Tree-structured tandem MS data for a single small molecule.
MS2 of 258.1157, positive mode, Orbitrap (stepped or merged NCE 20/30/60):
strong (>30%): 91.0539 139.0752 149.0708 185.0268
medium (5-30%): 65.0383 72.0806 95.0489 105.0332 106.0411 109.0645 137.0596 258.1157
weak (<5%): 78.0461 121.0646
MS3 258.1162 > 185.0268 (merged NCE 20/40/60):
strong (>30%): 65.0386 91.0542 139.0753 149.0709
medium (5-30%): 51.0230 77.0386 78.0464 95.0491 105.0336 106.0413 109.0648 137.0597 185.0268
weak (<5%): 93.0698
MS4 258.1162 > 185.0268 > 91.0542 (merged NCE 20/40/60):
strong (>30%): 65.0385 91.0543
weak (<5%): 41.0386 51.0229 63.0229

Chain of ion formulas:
C12H20NO3S+ -(C4H11N)-> C8H9O3S+ -(CH2O3S)-> C7H7+
1. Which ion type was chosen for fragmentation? [M+H]+
2. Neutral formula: C12H19NO3S
3. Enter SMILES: CCN(CC)S(=O)(=O)c1ccc(OC)c(C)c1
